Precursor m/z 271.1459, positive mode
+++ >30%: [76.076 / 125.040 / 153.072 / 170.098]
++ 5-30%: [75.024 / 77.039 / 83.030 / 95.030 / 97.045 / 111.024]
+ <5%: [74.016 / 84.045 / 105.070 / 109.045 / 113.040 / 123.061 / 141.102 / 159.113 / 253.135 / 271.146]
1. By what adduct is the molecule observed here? [M+H]+
2. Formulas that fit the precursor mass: C10H20F2N2O4 (-1.8 ppm), C13H19FN2O3 (+2.4 ppm), C8H23ClN6S (-2.7 ppm), C11H24FO4P (-3.7 ppm), C11H16F2N6 (-6.8 ppm); 20 CHNOPSFCl formulas within 10 ppm
3. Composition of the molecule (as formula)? C13H19FN2O3
4. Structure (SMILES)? CC(O)CNC(=O)NC(C)COc1ccc(F)cc1
5. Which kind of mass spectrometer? Bruker timsTOF Pro 2
6. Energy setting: stepped 20/40/60 eV
7. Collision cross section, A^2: 162.5
